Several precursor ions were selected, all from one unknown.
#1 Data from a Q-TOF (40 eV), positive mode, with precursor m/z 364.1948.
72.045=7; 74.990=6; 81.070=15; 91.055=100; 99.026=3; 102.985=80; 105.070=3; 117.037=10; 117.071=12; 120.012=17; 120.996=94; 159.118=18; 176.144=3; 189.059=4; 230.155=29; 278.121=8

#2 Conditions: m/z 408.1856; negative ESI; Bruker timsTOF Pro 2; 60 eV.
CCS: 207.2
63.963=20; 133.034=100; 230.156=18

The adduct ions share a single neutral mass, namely 363.1875 from 364.1948 as [M+H]+, 363.1874 from 408.1856 as [M+HCOO]-.
Formula: C20H29NO3S
Fragments: from the [M+HCOO]- precursor, 230.156 C15H20NO-, 133.034 C5H9O2S-, 63.963 O2S-
Smiles: O=C(CCS(=O)(=O)C1CCCC1)NC1CCC(c2ccccc2)CC1
